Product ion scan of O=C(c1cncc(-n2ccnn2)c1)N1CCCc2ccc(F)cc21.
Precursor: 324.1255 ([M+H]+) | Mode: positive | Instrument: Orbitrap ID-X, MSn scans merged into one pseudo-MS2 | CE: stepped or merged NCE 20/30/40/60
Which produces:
MEDIUM [5-30%]: 63.023 / 65.038 / 92.049 / 117.045 / 119.060 / 135.055 / 150.071 / 248.082. STRONG [above 30% of base peak]: 52.031 / 78.034 / 79.041 / 145.040 / 147.055 / 276.113 / 296.119 / 324.126.
